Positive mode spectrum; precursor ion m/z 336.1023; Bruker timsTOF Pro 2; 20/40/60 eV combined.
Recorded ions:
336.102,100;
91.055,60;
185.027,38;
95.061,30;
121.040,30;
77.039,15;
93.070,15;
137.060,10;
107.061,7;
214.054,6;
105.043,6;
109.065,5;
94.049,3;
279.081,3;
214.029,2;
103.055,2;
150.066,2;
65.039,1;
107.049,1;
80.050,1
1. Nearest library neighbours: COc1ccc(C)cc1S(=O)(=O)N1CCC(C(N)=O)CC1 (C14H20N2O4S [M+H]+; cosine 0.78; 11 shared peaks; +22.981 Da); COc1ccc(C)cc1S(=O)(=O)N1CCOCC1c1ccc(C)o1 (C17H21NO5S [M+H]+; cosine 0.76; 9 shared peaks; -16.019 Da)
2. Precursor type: [M+H]+
3. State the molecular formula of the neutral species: C15H17N3O4S
4. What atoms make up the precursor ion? C15H18N3O4S+
5. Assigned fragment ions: 185.027 C8H9O3S+; 95.061 C5H7N2+; 91.055 C7H7+
6. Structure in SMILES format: COc1ccc(C)cc1S(=O)(=O)NCC(=O)Nc1cccnc1
